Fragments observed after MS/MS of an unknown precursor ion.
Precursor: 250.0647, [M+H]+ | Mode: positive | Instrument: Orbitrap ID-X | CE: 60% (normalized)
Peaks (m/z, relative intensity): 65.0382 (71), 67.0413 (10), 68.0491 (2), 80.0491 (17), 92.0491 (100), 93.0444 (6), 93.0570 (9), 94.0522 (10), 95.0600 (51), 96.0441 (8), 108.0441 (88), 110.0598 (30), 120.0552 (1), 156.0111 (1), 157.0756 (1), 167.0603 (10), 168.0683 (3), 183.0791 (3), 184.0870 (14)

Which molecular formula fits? C11H11N3O2S
What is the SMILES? Nc1ccc(S(=O)(=O)Nc2ccccn2)cc1
State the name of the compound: sulfapyridine
